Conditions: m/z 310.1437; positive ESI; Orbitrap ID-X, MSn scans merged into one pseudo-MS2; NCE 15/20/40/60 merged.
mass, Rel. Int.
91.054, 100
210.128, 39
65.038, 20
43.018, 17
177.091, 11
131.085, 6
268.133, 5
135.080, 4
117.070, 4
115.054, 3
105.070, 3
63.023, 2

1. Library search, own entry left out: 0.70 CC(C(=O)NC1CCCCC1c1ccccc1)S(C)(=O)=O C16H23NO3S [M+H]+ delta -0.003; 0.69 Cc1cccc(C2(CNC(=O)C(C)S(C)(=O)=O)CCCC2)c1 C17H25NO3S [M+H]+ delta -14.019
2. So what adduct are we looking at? [M+H]+
3. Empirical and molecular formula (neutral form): C19H19NO3
4. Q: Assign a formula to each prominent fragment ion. 210.128 C15H16N+; 91.054 C7H7+; 43.018 C2H3O+
5. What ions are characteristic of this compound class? 91.054 = benzyl/tropylium
6. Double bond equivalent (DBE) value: 11
7. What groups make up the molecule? ester, lactam, benzene ring
8. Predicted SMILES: CC(=O)OC1C(=O)N(Cc2ccccc2)C1c1ccc(C)cc1
